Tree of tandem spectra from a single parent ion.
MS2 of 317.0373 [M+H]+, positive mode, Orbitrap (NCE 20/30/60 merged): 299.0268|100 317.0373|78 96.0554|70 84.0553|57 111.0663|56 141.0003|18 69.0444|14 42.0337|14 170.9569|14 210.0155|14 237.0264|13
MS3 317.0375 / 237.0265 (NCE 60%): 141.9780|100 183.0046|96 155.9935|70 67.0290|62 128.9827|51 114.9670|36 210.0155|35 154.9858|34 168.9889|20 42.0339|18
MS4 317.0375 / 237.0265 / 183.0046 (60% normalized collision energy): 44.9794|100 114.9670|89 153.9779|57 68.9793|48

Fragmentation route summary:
C10H13N4O4S2+, minus CH4O4 gives C9H9N4S2+, minus C2H2N2 gives C7H7N2S2+
Neutral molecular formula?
C10H12N4O4S2
Translate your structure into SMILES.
Cc1csc(C(=O)O)c1S(=O)(=O)NCc1nncn1C
